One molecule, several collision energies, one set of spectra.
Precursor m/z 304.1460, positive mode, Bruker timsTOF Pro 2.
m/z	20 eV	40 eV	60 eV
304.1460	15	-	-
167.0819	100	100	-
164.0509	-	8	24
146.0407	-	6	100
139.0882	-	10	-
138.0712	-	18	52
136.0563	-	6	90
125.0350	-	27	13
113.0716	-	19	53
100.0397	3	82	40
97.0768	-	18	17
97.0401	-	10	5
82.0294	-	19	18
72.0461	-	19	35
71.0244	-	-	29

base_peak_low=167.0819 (C8H11N2O2+); base_peak_high=146.0407 (C9H5FN+)
ADDUCT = [M+H]+
FRAGMENTS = 167.0819 C8H11N2O2+, 164.0509 C9H7FNO+, 146.0407 C9H5FN+, 138.0712 C8H9FN+, 136.0563 C8H7FN+, 125.0350 C5H5N2O2+, 113.0716 C5H9N2O+, 97.0768 C5H9N2+
FORMULA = C16H18FN3O2
SMILES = CC(C)c1nnc(CCC(=O)N2CCc3cc(F)ccc32)o1
